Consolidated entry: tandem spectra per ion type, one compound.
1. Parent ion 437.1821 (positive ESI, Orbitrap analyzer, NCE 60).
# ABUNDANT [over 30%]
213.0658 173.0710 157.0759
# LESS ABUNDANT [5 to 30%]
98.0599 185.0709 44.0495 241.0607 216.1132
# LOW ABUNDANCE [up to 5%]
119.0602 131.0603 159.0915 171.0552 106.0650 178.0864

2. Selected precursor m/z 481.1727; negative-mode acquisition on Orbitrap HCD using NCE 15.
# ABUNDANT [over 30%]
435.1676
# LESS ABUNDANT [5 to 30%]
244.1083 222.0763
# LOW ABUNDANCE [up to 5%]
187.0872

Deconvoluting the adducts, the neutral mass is 436.1748 from 437.1821 as [M+H]+; 436.1745 from 481.1727 as [M+HCOO]-.
{"formula": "C23H24N4O5", "fragments": "from the [M+H]+ precursor, 213.0658 C12H9N2O2+; 185.0709 C11H9N2O+; 173.0710 C10H9N2O+; 157.0759 C10H9N2+; 44.0495 C2H6N+", "smiles": "CCOC(=O)c1cccc(NC(=O)Cn2c(=O)c(CCC(=O)NC)nc3ccccc32)c1", "name": "ETHYL 3-(2-{3-[2-(METHYLCARBAMOYL)ETHYL]-2-OXO-1,2-DIHYDROQUINOXALIN-1-YL}ACETAMIDO)BENZOATE"}
